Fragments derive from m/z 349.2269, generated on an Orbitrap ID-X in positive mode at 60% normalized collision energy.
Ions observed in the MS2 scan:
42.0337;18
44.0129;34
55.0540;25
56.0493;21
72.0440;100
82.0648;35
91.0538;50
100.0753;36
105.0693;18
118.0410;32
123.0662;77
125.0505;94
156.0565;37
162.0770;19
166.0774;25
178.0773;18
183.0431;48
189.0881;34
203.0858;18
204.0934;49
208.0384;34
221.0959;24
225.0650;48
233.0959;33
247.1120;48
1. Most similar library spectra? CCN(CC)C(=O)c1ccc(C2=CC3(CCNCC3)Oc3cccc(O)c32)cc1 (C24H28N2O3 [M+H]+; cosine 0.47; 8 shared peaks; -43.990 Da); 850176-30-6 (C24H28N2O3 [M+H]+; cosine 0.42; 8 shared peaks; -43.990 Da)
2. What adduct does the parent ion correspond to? [M+H]+
3. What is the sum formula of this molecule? C23H28N2O
4. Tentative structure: CCN(CC)C(=O)c1ccc(C(=C2CCNCC2)c2ccccc2)cc1
